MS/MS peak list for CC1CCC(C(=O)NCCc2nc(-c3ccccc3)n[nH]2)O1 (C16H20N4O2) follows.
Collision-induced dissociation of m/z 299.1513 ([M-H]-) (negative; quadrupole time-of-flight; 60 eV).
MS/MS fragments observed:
S over 30%: m/z 115.0430; 158.0728
M 5 to 30%: m/z 157.0645
W up to 5%: m/z 116.0509; 130.0678
Collision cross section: 173.5
